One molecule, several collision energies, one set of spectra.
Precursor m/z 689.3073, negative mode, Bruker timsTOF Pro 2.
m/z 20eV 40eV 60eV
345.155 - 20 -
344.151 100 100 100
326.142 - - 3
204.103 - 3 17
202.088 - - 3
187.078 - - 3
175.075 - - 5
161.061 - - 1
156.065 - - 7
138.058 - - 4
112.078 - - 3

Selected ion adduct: [2M-H]-
Annotated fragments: 344.151 C19H22NO5-, 204.103 C12H14NO2-
What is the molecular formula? C19H23NO5
Suggested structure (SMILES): O=C(O)C1CCC(C(=O)N2CCCC2c2cccc3c2OCCO3)C1
